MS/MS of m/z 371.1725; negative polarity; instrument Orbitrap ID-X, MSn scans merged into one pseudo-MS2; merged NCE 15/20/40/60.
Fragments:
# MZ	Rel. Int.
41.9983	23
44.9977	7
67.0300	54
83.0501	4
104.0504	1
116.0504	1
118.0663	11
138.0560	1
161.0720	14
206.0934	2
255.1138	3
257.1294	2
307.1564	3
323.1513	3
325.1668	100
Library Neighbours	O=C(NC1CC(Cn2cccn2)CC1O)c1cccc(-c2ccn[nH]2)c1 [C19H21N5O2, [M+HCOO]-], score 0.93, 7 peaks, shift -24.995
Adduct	[M+HCOO]-
Formula	C18H22N4O2
Fragments	325.1668 C18H21N4O2-, 161.0720 C9H9N2O-, 118.0663 C8H8N-, 67.0300 C3H3N2-, 41.9983 CNO-
Neutral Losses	CH2O2 (formic acid from the adduct) to 325.1668
Rdbe	10
Smiles	O=C(NC1CC(Cn2cccn2)CC1O)c1ccnc2c1CCC2
